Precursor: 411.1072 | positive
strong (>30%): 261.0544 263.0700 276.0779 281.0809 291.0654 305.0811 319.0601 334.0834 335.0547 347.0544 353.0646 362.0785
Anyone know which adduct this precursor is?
[M+H]+
Formulas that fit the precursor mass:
C22H18O8 (-0.6 ppm), C16H25ClFN2O3PS (+0.8 ppm), C15H18N6O6S (-2.3 ppm), C15H20F6O4S (+3.1 ppm), C12H28Cl2N4O3S2 (+4.7 ppm); 115 CHNOPSFCl formulas within 5 ppm
Molecular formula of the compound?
C22H18O8
Parent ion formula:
C22H19O8+
Fragment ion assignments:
362.0785 C21H14O6+; 334.0834 C20H14O5+; 319.0601 C19H11O5+; 291.0654 C18H11O4+; 276.0779 C18H12O3+
Class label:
Arylnaphthalene lignans
npclassifier:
Shikimates and Phenylpropanoids; Lignans
Proposed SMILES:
COc1cc(-c2c3c(c(O)c4cc5c(cc24)OCO5)COC3=O)cc(OC)c1OC
Which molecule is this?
Dehydropodophyllotoxin
Natural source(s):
Hernandia ovigera, Hernandia guianensis and others
Instrument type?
Orbitrap ID-X
Collision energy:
NCE 60
